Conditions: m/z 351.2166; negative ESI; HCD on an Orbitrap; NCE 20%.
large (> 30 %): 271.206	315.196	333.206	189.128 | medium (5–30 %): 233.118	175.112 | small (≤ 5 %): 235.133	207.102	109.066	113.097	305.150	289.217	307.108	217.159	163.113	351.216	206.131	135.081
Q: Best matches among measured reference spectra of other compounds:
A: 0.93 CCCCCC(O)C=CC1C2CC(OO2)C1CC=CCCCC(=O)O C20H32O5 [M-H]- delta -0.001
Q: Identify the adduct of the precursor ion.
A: [M-H]-
Q: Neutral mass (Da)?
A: 352.2250
Q: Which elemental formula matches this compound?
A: C20H32O5
Q: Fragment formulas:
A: 333.206 C20H29O4-, 315.196 C20H27O3-, 271.206 C19H27O-, 233.118 C14H17O3-, 189.128 C13H17O-
Q: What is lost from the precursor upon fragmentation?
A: H2O (water) to 333.206; H4O2 (two waters) to 315.196
Q: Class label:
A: Fatty Acyls / Eicosanoids
Q: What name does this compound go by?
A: Prostaglandin E2
Q: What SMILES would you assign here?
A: CCCCCC(O)C=CC1C(O)CC(=O)C1CC=CCCCC(=O)O
Q: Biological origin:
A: Larix sibirica, Populus candicans, among others
